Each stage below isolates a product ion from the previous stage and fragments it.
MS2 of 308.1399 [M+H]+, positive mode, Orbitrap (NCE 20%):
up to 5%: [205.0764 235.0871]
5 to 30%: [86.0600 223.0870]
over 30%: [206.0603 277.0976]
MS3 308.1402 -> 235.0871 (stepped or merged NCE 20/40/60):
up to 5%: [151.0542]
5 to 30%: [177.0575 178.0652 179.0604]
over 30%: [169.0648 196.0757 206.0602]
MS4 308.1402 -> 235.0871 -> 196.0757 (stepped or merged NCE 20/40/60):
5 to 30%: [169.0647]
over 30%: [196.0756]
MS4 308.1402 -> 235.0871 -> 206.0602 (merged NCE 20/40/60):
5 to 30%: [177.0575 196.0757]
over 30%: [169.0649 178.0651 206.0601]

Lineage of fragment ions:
C18H18N3O2+ -(C3H7NO)-> C15H11N2O+ -(C2HN)-> C13H10NO+
C18H18N3O2+ -(C3H7NO)-> C15H11N2O+ -(CH3N)-> C14H8NO+
Q: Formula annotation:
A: C18H17N3O2
Q: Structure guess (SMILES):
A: CNC(=O)CCNC(=O)c1ccccc1-c1ccccc1C#N
